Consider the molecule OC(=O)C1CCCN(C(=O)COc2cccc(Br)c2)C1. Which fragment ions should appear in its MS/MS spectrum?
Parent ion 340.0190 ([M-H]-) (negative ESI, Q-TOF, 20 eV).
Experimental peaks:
+++ (> 30 %) at m/z 170.945, 340.020.
++ (5–30 %) at m/z 128.072, 238.024, 296.030.
